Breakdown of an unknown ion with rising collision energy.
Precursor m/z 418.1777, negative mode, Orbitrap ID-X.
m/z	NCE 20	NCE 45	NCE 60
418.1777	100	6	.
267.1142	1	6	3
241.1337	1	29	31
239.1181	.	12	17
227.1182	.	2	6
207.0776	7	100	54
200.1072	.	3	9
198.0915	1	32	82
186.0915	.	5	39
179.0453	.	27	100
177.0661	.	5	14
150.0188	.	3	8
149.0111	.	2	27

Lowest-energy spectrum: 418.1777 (C24H24N3O4-) on top. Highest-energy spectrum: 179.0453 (C8H7N2O3-) on top.
ADDUCT	[M-H]-
FORMULA	C24H25N3O4
SMILES	Cc1cc(C)c2[nH]c3c(c(=O)c2c1)CN(CC(=O)Nc1ccc2c(c1)OCCO2)CC3
